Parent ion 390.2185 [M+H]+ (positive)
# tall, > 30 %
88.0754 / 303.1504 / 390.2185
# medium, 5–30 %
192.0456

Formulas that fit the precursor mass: C21H28FN3O3 (-0.6 ppm), C12H30F2N7O3P (-0.9 ppm), C19H33FNO4P (-4.9 ppm); 30 CHNOPSFCl formulas within 5 ppm
Proposed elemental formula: C21H28FN3O3
Main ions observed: 303.1504 C17H20FN2O2+, 192.0456 C10H7FNO2+, 88.0754 C4H10NO+
Contained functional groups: amide, lactam, tertiary amine, benzene ring, morpholine, aryl fluoride
Compound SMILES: O=C1CCc2cc(C(=O)NCC3(N4CCOCC4)CCCCC3)c(F)cc2N1
MS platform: Orbitrap ID-X
CE: 20% (normalized)
